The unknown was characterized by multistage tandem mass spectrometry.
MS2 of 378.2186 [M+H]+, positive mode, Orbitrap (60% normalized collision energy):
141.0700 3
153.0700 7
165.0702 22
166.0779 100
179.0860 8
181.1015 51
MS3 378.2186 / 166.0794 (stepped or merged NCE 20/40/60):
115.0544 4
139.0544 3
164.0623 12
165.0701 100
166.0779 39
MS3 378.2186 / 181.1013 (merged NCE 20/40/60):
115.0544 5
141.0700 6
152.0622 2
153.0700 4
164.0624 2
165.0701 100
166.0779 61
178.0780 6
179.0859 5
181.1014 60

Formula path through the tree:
C23H28N3O2+, minus C9H15N3O2 gives C14H13+
{"formula": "C23H27N3O2", "smiles": "COc1nc(OCc2cccc(-c3ccccc3)c2C)ccc1CNCCN"}
